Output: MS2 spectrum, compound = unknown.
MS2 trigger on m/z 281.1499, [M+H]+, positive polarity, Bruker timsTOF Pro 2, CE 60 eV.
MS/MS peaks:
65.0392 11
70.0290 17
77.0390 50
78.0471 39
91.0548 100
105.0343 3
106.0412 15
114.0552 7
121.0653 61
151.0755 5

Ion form [M+H]+; neutral M computed as 281.1499 - 1.0073 = 280.1426.
Within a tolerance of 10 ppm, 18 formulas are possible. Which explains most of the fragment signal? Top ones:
C14H20N2O4 +1.1 ppm, 100%
C15H16N6 -3.6 ppm, 70%
C17H19F3 -4.5 ppm, 65%
C15H21FN2S +6.0 ppm, 65%
C12H17FN6O -7.7 ppm, 98%
Coverage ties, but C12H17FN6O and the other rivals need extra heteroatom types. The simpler C14H20N2O4 is right (+1.1 ppm; RDBE 6).
Interpretation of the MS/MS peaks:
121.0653 C8H9O+, loss of C6H12N2O3; methoxybenzyl
91.0548 C7H7+, loss of C7H14N2O4; benzyl/tropylium
78.0471 C6H6+, loss of C8H15N2O4
77.0390 C6H5+, loss of C8H16N2O4; phenyl
70.0290 C3H4NO+, loss of C11H17NO3
Compound: COc1ccc(CNC(=O)N2CCOCC2)c(OC)c1; Formula: C14H20N2O4
